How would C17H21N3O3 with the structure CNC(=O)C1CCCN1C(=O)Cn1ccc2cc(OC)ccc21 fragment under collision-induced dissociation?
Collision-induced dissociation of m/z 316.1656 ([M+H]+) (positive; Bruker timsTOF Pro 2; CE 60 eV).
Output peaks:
**High (> 30 %)** 117.058
**Mid (5–30 %)** 145.053, 160.077
**Low (≤ 5 %)** 89.039, 90.047
